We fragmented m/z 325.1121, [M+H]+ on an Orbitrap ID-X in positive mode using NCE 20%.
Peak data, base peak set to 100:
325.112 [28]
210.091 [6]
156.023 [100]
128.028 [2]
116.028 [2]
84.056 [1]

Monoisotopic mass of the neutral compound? 324.1045. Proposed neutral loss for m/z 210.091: C3H5N3S. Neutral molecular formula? C17H16N4OS. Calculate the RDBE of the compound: 12. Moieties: amide; thioether; benzene ring. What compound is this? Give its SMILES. Cn1cnnc1SCC(=O)N(c1ccccc1)c1ccccc1. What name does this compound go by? 2-[(4-methyl-4H-1,2,4-triazol-3-yl)sulfanyl]-N,N-diphenylacetamide.
